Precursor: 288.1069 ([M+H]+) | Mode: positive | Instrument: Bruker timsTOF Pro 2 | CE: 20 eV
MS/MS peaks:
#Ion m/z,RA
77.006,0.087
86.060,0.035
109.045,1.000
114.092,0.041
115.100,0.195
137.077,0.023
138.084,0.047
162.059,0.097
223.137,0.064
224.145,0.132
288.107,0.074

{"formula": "C13H18FNO3S", "smiles": "CCCNC(=O)C(C)S(=O)(=O)Cc1cccc(F)c1"}
